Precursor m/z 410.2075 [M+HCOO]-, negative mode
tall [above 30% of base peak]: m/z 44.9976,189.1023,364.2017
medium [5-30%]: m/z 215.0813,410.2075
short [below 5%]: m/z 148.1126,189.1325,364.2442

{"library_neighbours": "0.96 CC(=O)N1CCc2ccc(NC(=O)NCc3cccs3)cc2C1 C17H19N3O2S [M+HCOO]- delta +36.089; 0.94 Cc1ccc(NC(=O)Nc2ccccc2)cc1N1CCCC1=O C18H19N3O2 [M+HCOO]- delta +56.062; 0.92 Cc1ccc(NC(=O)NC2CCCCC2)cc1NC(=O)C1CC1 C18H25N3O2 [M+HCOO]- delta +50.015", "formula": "C22H27N3O2", "smiles": "CC(C)(C)c1ccc(NC(=O)NCC2CC(=O)N(c3ccccc3)C2)cc1", "instrument": "Orbitrap ID-X", "collision_energy": "NCE 15"}
